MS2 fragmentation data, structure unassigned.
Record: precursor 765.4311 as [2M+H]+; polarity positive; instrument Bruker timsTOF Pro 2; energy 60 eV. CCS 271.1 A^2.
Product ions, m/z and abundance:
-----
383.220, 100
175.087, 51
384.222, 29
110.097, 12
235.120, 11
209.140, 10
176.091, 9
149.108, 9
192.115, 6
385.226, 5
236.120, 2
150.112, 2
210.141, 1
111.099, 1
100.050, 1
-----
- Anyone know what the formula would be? C20H26N6O2
- Groups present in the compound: urea; pyridine; pyrrolidine
- Structural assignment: Cn1c(C2C(C3CC3)CCN2C(=O)NCc2ccnc(C3CC3)c2)n[nH]c1=O
